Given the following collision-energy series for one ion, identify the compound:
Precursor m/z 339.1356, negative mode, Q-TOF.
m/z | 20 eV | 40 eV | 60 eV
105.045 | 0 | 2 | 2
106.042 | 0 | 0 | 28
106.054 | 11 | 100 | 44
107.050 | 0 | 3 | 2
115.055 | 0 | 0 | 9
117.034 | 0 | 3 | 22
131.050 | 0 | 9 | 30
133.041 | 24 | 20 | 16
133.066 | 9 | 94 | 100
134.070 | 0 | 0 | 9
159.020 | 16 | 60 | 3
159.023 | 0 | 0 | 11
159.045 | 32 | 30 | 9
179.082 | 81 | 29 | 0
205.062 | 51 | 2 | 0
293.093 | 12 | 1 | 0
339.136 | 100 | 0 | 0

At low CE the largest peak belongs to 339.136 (C19H19N2O4-); by high CE, 133.066 (C9H9O-) is largest.
{"adduct": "[M-H]-", "fragments": "293.093 C17H13N2O3-, 205.062 C10H9N2O3-, 179.082 C9H11N2O2-, 159.045 C10H7O2-, 159.020 C8H3N2O2-, 133.066 C9H9O-, 133.041 C7H5N2O-, 131.050 C9H7O-", "formula": "C19H20N2O4", "smiles": "CCOC(=O)Nc1ccc(NC(=O)C2CCOc3ccccc32)cc1"}
